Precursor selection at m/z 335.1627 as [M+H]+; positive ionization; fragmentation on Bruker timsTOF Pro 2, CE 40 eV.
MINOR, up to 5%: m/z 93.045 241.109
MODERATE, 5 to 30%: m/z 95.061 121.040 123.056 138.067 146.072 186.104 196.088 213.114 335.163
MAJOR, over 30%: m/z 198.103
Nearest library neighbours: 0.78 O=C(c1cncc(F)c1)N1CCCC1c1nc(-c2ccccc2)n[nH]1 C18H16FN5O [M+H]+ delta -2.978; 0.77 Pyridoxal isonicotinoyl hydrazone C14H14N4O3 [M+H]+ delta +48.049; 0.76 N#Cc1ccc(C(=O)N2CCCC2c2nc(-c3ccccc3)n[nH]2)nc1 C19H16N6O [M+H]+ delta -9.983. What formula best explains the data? C18H18N6O. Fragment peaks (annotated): 213.114 C12H13N4+, 198.103 C12H12N3+, 146.072 C8H8N3+, 123.056 C6H7N2O+, 121.040 C6H5N2O+. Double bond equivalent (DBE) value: 13. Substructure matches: amide; benzene ring; pyrrolidine. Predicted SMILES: Cc1nnccc1C(=O)N1CCCC1c1nc(-c2ccccc2)n[nH]1.
